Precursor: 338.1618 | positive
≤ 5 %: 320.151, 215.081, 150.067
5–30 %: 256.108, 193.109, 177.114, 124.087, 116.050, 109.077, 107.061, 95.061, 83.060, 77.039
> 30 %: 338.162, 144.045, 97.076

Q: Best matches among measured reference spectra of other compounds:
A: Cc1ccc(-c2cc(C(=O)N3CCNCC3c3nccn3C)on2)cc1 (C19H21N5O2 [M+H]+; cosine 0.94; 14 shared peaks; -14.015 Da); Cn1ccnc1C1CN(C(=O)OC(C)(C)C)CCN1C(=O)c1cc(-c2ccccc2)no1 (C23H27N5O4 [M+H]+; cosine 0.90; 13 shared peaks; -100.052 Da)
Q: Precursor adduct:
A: [M+H]+
Q: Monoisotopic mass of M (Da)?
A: 337.1539
Q: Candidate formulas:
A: C15H28FNO2S2 (-0.1 ppm), C9H21FN9O2P (+1.6 ppm), C18H19N5O2 (+1.9 ppm), C14H27NO6S (-4.1 ppm); 38 CHNOPSFCl formulas within 10 ppm
Q: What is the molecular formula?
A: C18H19N5O2
Q: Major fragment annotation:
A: 177.114 C9H13N4+, 144.045 C9H6NO+, 116.050 C8H6N+, 109.077 C6H9N2+, 97.076 C5H9N2+, 95.061 C5H7N2+, 83.060 C4H7N2+, 77.039 C6H5+
Q: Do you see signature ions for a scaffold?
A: 77.039 = phenyl
Q: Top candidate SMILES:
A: C1CNCC(c2nccn2C)N1C(=O)c1cc(-c2ccccc2)no1
Q: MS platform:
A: Bruker timsTOF Pro 2
Q: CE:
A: stepped 20/40/60 eV
Q: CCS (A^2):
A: 186.9
